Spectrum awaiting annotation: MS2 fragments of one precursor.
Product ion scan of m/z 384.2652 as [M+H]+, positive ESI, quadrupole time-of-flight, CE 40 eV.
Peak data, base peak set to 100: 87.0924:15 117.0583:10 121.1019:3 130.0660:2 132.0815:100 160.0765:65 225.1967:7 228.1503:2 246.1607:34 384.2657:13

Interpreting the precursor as [M+H]+ gives M = 384.2652 - 1.0073, i.e. 383.2579 Da.
10 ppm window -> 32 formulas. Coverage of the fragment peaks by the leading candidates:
C23H33N3O2 +1.7 ppm, 100%
C18H34ClN7 +3.9 ppm, 84%
C16H30FN9O +5.7 ppm, 99%
C19H29N9 +8.7 ppm, 72%
In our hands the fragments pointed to C23H33N3O2: +1.7 ppm, RDBE 9.
Key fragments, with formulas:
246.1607 C14H20N3O+, loss of C9H14O
225.1967 C13H25N2O+, loss of C10H9NO
160.0765 C10H10NO+, loss of C13H24N2O
132.0815 C9H10N+, loss of C14H24N2O2
117.0583 C8H7N+, loss of C15H27N2O2
87.0924 C4H11N2+, loss of C19H23NO2
Which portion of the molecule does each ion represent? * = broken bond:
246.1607 *N1CCN(C(=O)C2CCCc3cccnc32)CC1
225.1967 *N1CCN(C(=O)CCC2CCCCC2)CC1
160.0765 *C(=O)C1CCCc2cccnc21
132.0815 *C1CCCc2cccnc21
Taken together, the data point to O=C(CCC1CCCCC1)N1CCN(C(=O)C2CCCc3cccnc32)CC1 (C23H33N3O2).
